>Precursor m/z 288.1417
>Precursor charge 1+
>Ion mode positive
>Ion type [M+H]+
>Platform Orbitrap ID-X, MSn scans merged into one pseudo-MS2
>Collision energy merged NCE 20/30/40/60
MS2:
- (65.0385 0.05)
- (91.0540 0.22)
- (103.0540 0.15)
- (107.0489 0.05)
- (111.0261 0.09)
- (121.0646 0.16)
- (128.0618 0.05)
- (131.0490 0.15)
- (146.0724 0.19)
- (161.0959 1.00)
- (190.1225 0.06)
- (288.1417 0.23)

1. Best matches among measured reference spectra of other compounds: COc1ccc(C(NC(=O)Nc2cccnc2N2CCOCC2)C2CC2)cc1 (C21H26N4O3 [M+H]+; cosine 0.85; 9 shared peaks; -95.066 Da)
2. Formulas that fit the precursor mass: C11H20F3NO4 (-0.1 ppm), C17H21NOS (+0.1 ppm), C9H23ClFN5S (-0.9 ppm), C7H19F2N7OS (+1.5 ppm); 10 CHNOPSFCl formulas within 5 ppm
3. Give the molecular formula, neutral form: C17H21NOS
4. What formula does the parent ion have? C17H22NOS+
5. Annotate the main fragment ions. 190.1225 C12H16NO+, 161.0959 C11H13O+, 146.0724 C10H10O+, 131.0490 C9H7O+, 121.0646 C8H9O+, 111.0261 C6H7S+, 103.0540 C8H7+, 91.0540 C7H7+
6. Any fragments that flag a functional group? 91.0540 = benzyl/tropylium
7. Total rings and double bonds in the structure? 8
8. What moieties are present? methoxy, secondary amine, benzene ring, thiophene
9. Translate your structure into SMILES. COc1cccc2c1CCC(NCCc1cccs1)C2
